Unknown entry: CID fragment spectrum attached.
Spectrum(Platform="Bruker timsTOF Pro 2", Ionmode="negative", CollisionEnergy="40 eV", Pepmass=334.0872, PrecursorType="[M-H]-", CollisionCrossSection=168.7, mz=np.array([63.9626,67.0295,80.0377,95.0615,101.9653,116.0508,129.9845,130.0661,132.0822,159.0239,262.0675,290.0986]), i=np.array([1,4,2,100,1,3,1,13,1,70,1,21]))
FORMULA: C15H17N3O4S
SMILES: c12ccccc1C(CC(=O)O)CN2S(=O)(=O)c1cnn(CC)c1
